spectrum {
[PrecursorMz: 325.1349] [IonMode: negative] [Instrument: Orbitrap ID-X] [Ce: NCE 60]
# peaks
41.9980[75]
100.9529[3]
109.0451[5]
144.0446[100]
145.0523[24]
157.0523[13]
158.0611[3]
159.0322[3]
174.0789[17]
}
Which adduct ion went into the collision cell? [M-H]-. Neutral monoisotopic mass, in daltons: 326.1431. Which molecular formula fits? C19H19FN2O2. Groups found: amide, methoxy, benzene ring, indole, aryl fluoride. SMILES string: COc1ccc2[nH]cc(CCNC(=O)Cc3ccc(F)cc3)c2c1.
